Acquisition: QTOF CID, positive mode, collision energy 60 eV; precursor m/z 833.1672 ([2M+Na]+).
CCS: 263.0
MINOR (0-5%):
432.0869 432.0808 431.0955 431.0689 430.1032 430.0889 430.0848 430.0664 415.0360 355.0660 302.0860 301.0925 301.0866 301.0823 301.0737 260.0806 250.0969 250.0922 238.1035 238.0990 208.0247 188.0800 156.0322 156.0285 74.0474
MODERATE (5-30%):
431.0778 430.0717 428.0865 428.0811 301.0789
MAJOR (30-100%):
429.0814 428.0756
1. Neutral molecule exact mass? 405.0880
2. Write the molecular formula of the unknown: C22H16ClN3O3
3. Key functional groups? amide; benzene ring; aryl chloride
4. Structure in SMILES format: O=C(COc1ccccc1Cl)Nc1ccccc1-c1nc2ccccc2[nH]c1=O
